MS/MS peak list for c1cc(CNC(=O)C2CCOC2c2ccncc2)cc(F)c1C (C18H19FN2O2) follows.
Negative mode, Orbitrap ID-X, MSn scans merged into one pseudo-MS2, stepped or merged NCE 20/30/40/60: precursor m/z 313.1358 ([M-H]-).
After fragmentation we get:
-----
41.0031 / 0.192 C2HO-
78.0349 / 0.090 C5H4N-
89.0395 / 0.069 C7H5-
109.0458 / 0.113 C7H6F-
118.0657 / 0.058 C8H8N-
120.0454 / 1.000 C7H6NO-
136.0567 / 0.225 C8H7FN-
206.0986 / 0.314 C12H13FNO-
243.0936 / 0.122 C14H12FN2O-
285.1044 / 0.720 C16H14FN2O2-
313.1371 / 0.551 C18H18FN2O2-
-----
